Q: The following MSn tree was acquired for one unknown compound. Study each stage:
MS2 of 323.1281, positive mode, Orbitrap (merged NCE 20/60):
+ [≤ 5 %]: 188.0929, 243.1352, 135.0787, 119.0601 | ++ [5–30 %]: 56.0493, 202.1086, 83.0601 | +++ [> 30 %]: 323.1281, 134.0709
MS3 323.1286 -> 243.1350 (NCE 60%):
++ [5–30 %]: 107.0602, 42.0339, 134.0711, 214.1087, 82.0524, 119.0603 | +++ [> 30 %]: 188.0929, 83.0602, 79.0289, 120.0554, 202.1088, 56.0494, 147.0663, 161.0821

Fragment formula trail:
C13H19N6O2S+ -(CH4O2S)-> C12H15N6+
1. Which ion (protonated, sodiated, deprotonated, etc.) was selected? [M+H]+
2. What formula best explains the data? C13H18N6O2S
3. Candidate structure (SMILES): O=S(C)(=O)N1CCN(c2ccc(-n3ccnc3C)nn2)CC1
